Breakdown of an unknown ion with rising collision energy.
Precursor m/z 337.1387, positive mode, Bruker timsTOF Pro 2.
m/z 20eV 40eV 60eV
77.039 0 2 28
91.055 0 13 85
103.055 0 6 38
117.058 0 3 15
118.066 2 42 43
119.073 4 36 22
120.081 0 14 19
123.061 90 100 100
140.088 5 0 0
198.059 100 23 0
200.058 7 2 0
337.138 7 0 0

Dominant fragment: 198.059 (C9H12NO2S+) at low energy, 123.061 (C8H8F+) at high energy.
{"adduct": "[M+H]+", "fragments": "198.059 C9H12NO2S+; 123.061 C8H8F+; 120.081 C8H10N+; 119.073 C8H9N+; 118.066 C8H8N+; 91.055 C7H7+; 77.039 C6H5+", "formula": "C17H21FN2O2S", "smiles": "C(NC(C)c1cccc(NS(C)(=O)=O)c1)c1ccc(F)cc1C", "name": "N-[3-(1-{[(4-fluoro-2-methylphenyl)methyl]amino}ethyl)phenyl]methanesulfonamide"}
